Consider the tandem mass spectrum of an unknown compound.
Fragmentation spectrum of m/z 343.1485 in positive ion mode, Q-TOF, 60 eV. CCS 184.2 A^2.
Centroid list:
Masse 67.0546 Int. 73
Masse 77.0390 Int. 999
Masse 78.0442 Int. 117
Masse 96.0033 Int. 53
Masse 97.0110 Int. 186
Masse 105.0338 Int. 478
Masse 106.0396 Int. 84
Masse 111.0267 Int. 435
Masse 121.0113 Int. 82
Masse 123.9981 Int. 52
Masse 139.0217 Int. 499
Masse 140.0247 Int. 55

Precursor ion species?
[M+H]+
Calc. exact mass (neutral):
342.1402
Annotated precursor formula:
C19H23N2O2S+
Q: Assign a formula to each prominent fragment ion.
139.0217 C7H7OS+, 121.0113 C7H5S+, 111.0267 C6H7S+, 105.0338 C7H5O+, 97.0110 C5H5S+, 96.0033 C5H4S+, 77.0390 C6H5+, 67.0546 C5H7+
Annotation, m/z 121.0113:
C7H5S+
To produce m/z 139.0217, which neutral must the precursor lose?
C12H16N2O
Peaks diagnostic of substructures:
105.0338 = benzoyl; 77.0390 = phenyl
Top-ranked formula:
C19H22N2O2S
Sum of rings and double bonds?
10
Functional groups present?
amide, benzene ring, piperidine, thiophene
Suggested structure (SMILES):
CCc1ccsc1C(=O)NC1CCN(C(=O)c2ccccc2)CC1
